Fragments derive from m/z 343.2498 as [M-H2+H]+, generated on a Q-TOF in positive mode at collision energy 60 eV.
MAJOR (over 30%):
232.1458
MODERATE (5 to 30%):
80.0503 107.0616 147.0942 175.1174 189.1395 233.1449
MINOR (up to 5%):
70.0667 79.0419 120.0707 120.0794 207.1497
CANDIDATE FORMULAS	C20H32N4O (+1.6 ppm), C19H36O5 (+5.5 ppm), C17H36N4OS (-8.2 ppm); 11 CHNOPSFCl formulas within 10 ppm
FORMULA	C20H32N4O
FRAGMENTS	232.1458 C13H18N3O+; 189.1395 C12H17N2+; 147.0942 C9H11N2+; 120.0707 C7H8N2+; 107.0616 C6H7N2+; 80.0503 C5H6N+; 79.0419 C5H5N+; 70.0667 C4H8N+
DIAGNOSTIC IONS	70.0667 = pyrrolinium (proline/pyrrolidine immonium)
SMILES	CC1(C)CCN(CC(=O)NCCC2CCN(c3ccncc3)CC2)C1
